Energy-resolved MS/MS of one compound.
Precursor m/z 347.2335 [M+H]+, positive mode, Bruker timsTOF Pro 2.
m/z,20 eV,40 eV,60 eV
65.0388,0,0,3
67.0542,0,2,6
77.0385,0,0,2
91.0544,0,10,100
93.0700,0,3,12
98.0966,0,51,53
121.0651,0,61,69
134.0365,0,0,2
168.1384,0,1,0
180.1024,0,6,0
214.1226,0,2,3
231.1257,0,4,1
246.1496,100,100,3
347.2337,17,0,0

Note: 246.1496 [C15H20NO2+] is the top peak at low CE, replaced by 91.0544 [C7H7+] once the energy is high.
{"fragments": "246.1496 C15H20NO2+; 121.0651 C8H9O+; 98.0966 C6H12N+; 93.0700 C7H9+; 91.0544 C7H7+", "formula": "C20H30N2O3", "smiles": "COc1ccccc1CC(=O)N(C)C1CCCC1N1CCC(OC)C1"}
